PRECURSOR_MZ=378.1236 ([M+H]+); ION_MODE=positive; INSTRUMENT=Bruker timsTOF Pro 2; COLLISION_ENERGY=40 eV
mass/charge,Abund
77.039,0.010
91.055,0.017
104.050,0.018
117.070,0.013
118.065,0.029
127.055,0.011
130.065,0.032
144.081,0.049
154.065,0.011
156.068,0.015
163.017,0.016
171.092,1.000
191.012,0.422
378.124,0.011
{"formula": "C19H15F4N3O", "smiles": "O=C(NCCc1ccn(-c2ccccc2)n1)c1cccc(C(F)(F)F)c1F"}
